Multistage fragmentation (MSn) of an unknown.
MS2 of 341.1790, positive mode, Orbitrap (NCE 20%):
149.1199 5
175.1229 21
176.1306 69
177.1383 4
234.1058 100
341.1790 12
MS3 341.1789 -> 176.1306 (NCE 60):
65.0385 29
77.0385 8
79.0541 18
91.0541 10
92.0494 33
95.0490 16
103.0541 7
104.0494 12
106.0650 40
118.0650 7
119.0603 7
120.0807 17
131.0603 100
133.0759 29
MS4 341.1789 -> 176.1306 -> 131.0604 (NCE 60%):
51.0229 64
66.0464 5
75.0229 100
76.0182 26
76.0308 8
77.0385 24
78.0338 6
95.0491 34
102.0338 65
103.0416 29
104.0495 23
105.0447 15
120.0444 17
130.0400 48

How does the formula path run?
C19H25N4S+ -(C8H9N2S)-> C11H16N2+ -(C3H9)-> C8H7N2+
Adduct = [M+H]+
Formula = C19H24N4S
Smiles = CCN(CC)c1ccc(C=NNC(=S)NCc2ccccc2)cc1
